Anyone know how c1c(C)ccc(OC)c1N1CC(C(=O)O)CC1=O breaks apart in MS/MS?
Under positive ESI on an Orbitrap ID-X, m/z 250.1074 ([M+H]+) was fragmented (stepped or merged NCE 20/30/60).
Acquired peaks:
strong (>30%): 150.0909 250.1068 135.0675 134.0596
medium (5-30%): 204.1015 176.1067 107.0725 136.0753 122.0596 232.0964
weak (<5%): 105.0695 121.0519
